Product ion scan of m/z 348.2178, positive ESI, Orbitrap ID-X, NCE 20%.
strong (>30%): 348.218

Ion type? [M+H]+
Neutral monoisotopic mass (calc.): 347.2110
Formula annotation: C21H25N5
